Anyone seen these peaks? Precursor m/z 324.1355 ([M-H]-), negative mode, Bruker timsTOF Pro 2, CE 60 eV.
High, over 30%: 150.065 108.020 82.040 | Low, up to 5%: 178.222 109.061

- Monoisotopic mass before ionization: 325.1426
- Major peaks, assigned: 108.020 C4H2N3O-; 82.040 C3H4N3-
- State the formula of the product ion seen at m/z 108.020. C4H2N3O-
- Suggest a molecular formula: C18H19N3O3
- Detected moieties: carboxylic acid; amide; benzene ring; pyrazole
- Can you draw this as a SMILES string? C1C(C(=O)O)C1C(=O)Nc1ccnn1C1CCCc2ccccc21
